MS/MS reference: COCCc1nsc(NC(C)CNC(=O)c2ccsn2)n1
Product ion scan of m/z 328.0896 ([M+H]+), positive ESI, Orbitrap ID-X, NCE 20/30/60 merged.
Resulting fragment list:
75.0008 = 6,
86.0056 = 4 <C3H4NS+>,
111.0008 = 4 <C4H3N2S+>,
111.9849 = 65 <C4H2NOS+>,
128.0275 = 11 <C4H6N3S+>,
129.9954 = 55,
151.0323 = 10 <C7H7N2S+>,
160.0538 = 17 <C5H10N3OS+>,
169.0430 = 100 <C7H9N2OS+>,
200.0852 = 6 <C8H14N3OS+>,
310.0791 = 19 <C12H16N5OS2+>,
328.0895 = 52 <C12H18N5O2S2+>
